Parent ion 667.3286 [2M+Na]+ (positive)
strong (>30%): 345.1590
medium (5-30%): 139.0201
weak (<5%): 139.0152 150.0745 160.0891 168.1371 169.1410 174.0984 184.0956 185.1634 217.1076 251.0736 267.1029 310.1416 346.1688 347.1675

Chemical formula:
C17H23FN2O3
Deduced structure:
CC(C)NC(=O)C1CCCC(NC(=O)c2ccc(O)cc2F)C1
Which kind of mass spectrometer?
Bruker timsTOF Pro 2
Which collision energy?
60 eV
CCS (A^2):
258.2
